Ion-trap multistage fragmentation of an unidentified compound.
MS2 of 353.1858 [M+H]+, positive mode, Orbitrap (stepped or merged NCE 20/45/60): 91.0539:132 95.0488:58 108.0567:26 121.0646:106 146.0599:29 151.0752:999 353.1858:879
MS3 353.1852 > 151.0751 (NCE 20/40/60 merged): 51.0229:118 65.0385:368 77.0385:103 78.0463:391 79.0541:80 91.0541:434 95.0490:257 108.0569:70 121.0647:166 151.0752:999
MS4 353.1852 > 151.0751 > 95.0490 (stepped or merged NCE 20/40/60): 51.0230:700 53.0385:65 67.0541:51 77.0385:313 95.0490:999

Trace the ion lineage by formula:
C21H25N2O3+ -(C12H14N2O)-> C9H11O2+ -(C3H4O)-> C6H7O+
formula	C21H24N2O3
smiles	COc1cc(CN2CCCC(c3nc4ccccc4o3)C2)cc(OC)c1
